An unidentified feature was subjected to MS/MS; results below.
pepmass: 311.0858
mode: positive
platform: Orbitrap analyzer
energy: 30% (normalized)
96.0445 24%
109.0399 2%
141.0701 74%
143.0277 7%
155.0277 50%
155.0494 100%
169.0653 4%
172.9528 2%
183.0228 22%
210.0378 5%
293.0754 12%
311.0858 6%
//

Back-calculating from [M+H]+, 311.0858 - 1.0073 yields a neutral mass of 310.0785 Da.
The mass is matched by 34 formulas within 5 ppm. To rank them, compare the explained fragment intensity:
C8H16FN6O2PS +2.6 ppm, 99%
C17H14N2O2S +3.0 ppm, 99%
C9H16ClFN6OS +2.1 ppm, 98%
C14H15FN2O3S -0.7 ppm, 94%
Candidate C17H14N2O2S preferred (+3.0 ppm, RDBE 12); candidates such as C8H16FN6O2PS achieve the same coverage only with more heteroatom kinds.
My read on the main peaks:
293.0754 C17H13N2OS+, loss of water (H2O)
169.0653 C12H9O+, loss of C5H6N2OS
155.0494 C11H7O+, loss of C6H8N2OS
155.0277 C6H7N2OS+, loss of C11H8O
143.0277 C5H7N2OS+, loss of C12H8O
141.0701 C11H9+, loss of C6H6N2O2S
Annotated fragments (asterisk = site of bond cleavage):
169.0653 *CC(=O)c1cccc2ccccc12
155.0494 *C(=O)c1cccc2ccccc12
155.0277 *CSc1nc(=O)cc(C)[nH]1
143.0277 *Sc1nc(=O)cc(C)[nH]1
Everything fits Cc1cc(=O)nc(SCC(=O)c2cccc3ccccc23)[nH]1, a C17H14N2O2S molecule.
Which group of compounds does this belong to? Benzenoids / Naphthalenes
